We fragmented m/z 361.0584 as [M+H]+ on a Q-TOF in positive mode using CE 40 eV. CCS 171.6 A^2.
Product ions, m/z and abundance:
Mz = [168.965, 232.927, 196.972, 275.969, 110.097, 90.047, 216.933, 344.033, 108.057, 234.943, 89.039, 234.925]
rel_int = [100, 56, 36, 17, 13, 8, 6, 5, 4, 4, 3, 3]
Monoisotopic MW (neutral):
360.0507
What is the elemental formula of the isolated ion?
C14H22BrN2O2S+
Which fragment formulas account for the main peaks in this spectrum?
344.033 C14H19BrNO2S+; 275.969 C9H11BrNO2S+; 234.943 C7H8BrO2S+; 232.927 C7H6BrO2S+; 216.933 C7H6BrOS+; 168.965 C7H6Br+; 110.097 C7H12N+; 90.047 C7H6+
Which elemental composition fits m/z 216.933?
C7H6BrOS+
Loss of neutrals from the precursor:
H3N (ammonia) to 344.033
Write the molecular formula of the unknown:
C14H21BrN2O2S
Rings/DBs:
5
Groups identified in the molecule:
primary amine, sulfonamide, benzene ring, piperidine, aryl bromide
Enter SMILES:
Cc1ccc(Br)c(S(=O)(=O)N2CCCC(C(C)N)C2)c1
